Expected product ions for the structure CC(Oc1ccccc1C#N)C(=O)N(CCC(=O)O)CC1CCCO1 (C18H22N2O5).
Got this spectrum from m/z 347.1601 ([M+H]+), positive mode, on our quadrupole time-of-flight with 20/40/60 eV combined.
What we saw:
85.066 13
91.055 10
111.081 15
112.077 10
114.092 20
120.045 12
128.071 16
128.108 47
146.061 48
172.098 8
184.134 33
229.132 34
245.093 16
287.140 49
329.150 33
347.161 100
